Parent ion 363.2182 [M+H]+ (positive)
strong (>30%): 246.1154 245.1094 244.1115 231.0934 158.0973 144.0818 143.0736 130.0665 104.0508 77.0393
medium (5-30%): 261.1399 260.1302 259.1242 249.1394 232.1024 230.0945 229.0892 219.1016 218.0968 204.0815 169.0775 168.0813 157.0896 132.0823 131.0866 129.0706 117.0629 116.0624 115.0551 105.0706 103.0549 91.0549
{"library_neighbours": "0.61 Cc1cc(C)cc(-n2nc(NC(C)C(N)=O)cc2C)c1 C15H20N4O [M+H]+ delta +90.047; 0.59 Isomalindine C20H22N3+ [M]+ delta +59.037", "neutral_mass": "362.2107", "formula": "C22H26N4O", "fragments": "246.1154 C17H14N2+; 245.1094 C17H13N2+; 244.1115 C18H14N+; 231.0934 C16H11N2+; 77.0393 C6H5+", "smiles": "CCNC(=O)N(C)Cc1cn(-c2ccccc2)nc1-c1ccc(C)c(C)c1", "name": "1-{[3-(3,4-dimethylphenyl)-1-phenyl-1H-pyrazol-4-yl]methyl}-3-ethyl-1-methylurea", "instrument": "Bruker timsTOF Pro 2", "collision_energy": "60 eV", "ccs": "198.7"}
